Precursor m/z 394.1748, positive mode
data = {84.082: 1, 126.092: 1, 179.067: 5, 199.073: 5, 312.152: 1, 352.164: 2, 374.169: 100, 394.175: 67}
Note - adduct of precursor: [M+H]+
Elemental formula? C20H22F3N3O2
Rings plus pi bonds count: 10
Give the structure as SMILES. CC(=O)N1CCC(C)(c2nc(C3(c4cccc(C(F)(F)F)c4)CCC3)no2)C1
MS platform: Bruker timsTOF Pro 2
Which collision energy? 20 eV
Collision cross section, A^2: 182.7
